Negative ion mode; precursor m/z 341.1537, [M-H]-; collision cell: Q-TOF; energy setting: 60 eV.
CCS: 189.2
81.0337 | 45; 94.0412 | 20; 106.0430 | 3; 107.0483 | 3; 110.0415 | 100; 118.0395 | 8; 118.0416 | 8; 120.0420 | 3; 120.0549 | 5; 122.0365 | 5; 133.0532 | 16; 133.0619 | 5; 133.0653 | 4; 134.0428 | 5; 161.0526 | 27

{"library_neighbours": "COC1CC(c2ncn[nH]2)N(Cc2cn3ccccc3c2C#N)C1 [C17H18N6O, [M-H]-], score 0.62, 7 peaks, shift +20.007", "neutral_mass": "342.1604", "candidate_formulas": "C9H21ClF2N10 (+0.7 ppm), C19H22F4O (+0.9 ppm), C17H19FN6O (+1.6 ppm), C12H25F2N4O3P (-6.6 ppm), C19H22N2O4 (+8.8 ppm); 55 CHNOPSFCl formulas within 10 ppm", "formula": "C17H19FN6O", "fragments": "161.0526 C9H6FN2-; 94.0412 C4H4N3-; 81.0337 C5H5O-", "smiles": "COC1CC(c2ncn[nH]2)N(Cc2ccn(-c3ccc(F)cc3)n2)C1"}
